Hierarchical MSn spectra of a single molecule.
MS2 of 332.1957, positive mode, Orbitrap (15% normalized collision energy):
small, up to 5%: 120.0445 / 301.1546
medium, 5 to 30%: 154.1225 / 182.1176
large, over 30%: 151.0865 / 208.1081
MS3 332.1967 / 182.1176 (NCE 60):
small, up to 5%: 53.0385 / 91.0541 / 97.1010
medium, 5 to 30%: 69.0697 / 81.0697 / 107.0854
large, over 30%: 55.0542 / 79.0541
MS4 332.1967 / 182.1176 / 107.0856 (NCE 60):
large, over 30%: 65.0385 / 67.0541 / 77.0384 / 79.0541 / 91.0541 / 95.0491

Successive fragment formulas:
C18H26N3O3+, minus C8H10N2O gives C10H16NO2+, minus C2H5NO2 gives C8H11+
{"adduct": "[M+H]+", "formula": "C18H25N3O3", "smiles": "N(C(=O)CNC(=O)CCC1CCCC1)c1ccc(C(=O)NC)cc1"}
